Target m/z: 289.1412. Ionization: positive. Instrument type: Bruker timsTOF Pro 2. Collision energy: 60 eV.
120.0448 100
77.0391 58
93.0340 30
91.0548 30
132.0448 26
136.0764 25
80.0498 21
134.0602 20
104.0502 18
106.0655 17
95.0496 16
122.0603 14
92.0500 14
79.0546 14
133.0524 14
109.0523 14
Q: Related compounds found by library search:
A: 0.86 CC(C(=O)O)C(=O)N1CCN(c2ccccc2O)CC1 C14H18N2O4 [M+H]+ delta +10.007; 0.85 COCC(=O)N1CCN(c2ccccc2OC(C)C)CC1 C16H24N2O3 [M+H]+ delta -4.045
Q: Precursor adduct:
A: [M+H]+
Q: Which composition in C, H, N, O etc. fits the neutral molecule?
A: C13H16N6O2
Q: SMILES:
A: O=C(Cn1cnnn1)N1CCN(c2ccccc2O)CC1
